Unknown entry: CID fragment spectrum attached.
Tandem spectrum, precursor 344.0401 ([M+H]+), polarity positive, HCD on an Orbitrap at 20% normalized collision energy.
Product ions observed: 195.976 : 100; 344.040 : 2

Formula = C16H14BrN3O
Groups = nitrile, benzene ring, pyridine, aryl bromide
Smiles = CC(=Nn1c(C)cc(C)c(C#N)c1=O)c1ccc(Br)cc1
